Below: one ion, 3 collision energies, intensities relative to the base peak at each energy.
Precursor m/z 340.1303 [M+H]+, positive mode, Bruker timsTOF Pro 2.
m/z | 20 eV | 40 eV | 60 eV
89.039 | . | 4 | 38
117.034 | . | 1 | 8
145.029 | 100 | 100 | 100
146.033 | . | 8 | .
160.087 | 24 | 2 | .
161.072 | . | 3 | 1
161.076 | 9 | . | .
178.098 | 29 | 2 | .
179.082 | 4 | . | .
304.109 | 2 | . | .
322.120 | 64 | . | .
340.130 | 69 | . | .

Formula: C18H17N3O4
Smiles: O=C(O)c1cn[nH]c1C1CCCCN1C(=O)c1coc2ccccc12
